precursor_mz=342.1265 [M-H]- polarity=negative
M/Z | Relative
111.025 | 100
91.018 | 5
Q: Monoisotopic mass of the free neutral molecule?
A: 343.1332
Q: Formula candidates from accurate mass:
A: C18H18FN3O3 (+1.6 ppm), C11H26N3O5PS (+2.0 ppm), C15H23Cl2N5 (+2.1 ppm), C14H22F4NO2P (+3.9 ppm), C15H22FN3O3S (-8.2 ppm); 59 CHNOPSFCl formulas within 10 ppm
Q: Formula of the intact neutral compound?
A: C18H18FN3O3
Q: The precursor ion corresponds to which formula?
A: C18H17FN3O3-
Q: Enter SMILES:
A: O=C1CCCC(CNC(=O)c2ccc(Oc3ccccc3F)nc2)N1
Q: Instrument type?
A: Bruker timsTOF Pro 2
Q: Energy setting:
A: 60 eV
Q: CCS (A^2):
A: 191.1
